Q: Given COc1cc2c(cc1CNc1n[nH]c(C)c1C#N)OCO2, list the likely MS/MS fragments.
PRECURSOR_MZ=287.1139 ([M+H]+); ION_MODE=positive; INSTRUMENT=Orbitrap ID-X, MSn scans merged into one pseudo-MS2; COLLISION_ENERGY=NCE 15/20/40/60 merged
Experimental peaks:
mz_values: [42.0338,51.0229,53.0385,54.0338,66.0337,67.0290,77.0385,79.0540,80.0493,81.0446,95.0489,106.0399,108.0555,135.0665,153.0545,165.0547]
intensity_values: [4,7,12,4,4,7,11,6,6,5,7,4,12,100,5,29]
